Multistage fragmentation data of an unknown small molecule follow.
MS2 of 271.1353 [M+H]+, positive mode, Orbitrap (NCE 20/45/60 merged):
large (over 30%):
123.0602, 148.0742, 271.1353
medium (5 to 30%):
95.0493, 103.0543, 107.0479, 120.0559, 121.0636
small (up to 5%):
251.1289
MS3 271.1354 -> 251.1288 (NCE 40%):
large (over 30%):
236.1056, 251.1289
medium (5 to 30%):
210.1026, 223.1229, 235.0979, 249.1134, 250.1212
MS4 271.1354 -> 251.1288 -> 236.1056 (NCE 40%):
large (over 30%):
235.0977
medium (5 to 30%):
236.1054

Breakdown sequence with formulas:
C15H16FN4+ -(FH)-> C15H15N4+ -(CH3)-> C14H12N4+
1. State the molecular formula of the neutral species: C15H15FN4
2. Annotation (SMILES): Cc1ccc(F)c(CNc2cnc3n[nH]c(C)c3c2)c1
3. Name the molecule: N-[(2-fluoro-5-methylphenyl)methyl]-3-methyl-1H-pyrazolo[3,4-b]pyridin-5-amine
